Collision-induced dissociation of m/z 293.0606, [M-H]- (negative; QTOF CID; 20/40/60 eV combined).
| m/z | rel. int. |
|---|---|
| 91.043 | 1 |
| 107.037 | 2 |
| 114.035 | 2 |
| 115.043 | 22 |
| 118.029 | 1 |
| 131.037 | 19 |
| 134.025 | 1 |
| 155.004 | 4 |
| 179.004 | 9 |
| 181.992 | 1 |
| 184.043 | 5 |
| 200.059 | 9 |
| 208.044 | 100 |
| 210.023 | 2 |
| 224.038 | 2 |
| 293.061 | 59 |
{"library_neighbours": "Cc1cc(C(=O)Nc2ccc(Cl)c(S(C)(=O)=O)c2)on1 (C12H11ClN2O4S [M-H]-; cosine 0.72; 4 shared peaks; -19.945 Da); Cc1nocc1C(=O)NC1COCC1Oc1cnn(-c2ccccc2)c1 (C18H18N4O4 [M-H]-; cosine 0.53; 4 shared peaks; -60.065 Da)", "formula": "C13H14N2O4S", "fragments": "200.059 C11H8N2O2-, 184.043 C8H10NO2S-, 179.004 C8H5NO2S-", "smiles": "CCS(=O)(=O)c1ccc(NC(=O)c2cc(C)no2)cc1", "name": "N-[4-(ethanesulfonyl)phenyl]-3-methyl-1,2-oxazole-5-carboxamide"}
